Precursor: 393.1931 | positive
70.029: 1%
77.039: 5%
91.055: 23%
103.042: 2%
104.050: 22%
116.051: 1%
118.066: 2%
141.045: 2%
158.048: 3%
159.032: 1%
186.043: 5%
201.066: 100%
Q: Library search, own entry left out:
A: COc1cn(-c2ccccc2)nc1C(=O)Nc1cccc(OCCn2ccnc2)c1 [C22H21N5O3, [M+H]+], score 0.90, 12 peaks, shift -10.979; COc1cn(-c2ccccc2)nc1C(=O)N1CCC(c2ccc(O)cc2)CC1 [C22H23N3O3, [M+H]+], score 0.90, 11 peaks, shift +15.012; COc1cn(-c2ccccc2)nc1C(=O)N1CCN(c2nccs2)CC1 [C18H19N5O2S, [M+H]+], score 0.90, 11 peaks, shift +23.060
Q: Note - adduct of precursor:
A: [M+H]+
Q: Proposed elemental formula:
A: C22H24N4O3
Q: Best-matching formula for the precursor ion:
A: C22H25N4O3+
Q: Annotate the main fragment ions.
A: 201.066 C11H9N2O2+, 186.043 C10H6N2O2+, 104.050 C7H6N+, 91.055 C7H7+, 77.039 C6H5+
Q: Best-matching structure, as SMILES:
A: c1cccc(-n2cc(OC)c(C(=O)NCCC(=O)N(C)Cc3ccccc3)n2)c1
Q: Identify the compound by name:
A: N-benzyl-3-[(4-methoxy-1-phenyl-1H-pyrazol-3-yl)formamido]-N-methylpropanamide
Q: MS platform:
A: Bruker timsTOF Pro 2
Q: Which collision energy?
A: 60 eV
Q: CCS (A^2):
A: 204.8
